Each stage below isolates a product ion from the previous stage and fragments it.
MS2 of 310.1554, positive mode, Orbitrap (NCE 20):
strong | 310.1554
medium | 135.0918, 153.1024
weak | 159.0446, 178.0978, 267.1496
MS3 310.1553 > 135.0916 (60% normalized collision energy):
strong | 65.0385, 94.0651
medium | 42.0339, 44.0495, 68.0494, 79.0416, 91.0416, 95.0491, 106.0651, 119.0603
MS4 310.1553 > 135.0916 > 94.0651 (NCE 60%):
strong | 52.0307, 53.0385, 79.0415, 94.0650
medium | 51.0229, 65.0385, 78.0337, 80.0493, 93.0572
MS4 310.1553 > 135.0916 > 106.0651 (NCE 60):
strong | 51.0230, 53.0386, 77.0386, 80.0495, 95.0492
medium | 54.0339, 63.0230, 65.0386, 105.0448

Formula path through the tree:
C18H20N3O2+ -(C10H9NO2)-> C8H11N2+ -(C2H3N)-> C6H8N+
C18H20N3O2+ -(C10H9NO2)-> C8H11N2+ -(CH3N)-> C7H8N+
Ion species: [M+H]+
Which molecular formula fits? C18H19N3O2
Annotated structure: Cc1c(C(=O)NCc2cccc(N(C)C)n2)oc2ccccc12
